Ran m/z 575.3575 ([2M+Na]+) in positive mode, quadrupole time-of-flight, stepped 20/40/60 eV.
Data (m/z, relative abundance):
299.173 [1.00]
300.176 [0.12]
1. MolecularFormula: C16H24N2O2
2. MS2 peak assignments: 299.173 C16H24N2NaO2+
